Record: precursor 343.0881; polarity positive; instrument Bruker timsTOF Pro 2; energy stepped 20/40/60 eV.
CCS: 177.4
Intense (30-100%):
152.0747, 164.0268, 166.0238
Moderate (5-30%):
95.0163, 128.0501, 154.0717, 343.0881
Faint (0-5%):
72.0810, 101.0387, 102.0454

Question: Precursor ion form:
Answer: [M+H]+
Question: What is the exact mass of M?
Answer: 342.0805
Question: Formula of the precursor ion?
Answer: C15H20ClN2O3S+
Question: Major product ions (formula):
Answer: 164.0268 C9H7ClN+; 152.0747 C5H14NO2S+; 128.0501 C9H6N+
Question: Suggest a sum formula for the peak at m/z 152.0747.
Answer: C5H14NO2S+
Question: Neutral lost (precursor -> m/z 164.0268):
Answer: C6H13NO3S
Question: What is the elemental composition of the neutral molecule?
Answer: C15H19ClN2O3S
Question: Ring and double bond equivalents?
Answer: 7
Question: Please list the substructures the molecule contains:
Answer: amide; benzene ring; indole; aryl chloride
Question: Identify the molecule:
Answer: 2-(6-chloro-1H-indol-3-yl)-N-(1-methanesulfonylpropan-2-yl)-N-methylacetamide
Question: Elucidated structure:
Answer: CC(CS(C)(=O)=O)N(C)C(=O)Cc1c[nH]c2cc(Cl)ccc12
